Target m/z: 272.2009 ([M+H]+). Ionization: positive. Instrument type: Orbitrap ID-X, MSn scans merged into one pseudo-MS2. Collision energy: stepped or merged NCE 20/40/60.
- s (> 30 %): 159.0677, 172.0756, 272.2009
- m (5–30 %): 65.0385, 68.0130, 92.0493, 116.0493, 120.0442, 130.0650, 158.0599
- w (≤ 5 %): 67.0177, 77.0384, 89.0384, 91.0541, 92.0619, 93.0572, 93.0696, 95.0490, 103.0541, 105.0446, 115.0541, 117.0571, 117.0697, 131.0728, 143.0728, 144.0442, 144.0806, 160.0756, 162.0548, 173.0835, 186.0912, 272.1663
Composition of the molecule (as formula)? C18H25NO. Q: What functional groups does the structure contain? benzene ring, pyridine, long alkyl chain. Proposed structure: c1(CCCCCCCCC)cc(=O)c2ccccc2[nH]1. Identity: 2-Nonylquinolin-4(1h)-One. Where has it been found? Ruta graveolens, Pseudomonas aeruginosa.
